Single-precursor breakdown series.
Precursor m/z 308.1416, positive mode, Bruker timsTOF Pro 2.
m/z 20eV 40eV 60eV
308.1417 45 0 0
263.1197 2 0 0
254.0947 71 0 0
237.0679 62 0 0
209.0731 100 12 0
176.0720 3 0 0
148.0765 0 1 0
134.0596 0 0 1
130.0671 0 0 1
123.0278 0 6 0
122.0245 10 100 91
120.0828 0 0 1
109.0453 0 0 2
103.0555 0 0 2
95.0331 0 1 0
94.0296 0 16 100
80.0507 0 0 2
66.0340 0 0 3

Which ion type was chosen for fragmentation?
[M+H]+
Assigned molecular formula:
C15H18FN3O3
Give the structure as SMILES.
c1c(C(=O)N2CC(F)CC2C(N)=O)ccnc1OC1CCC1
What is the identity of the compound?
(2S,4R)-1-(2-cyclobutoxypyridine-4-carbonyl)-4-fluoropyrrolidine-2-carboxamide
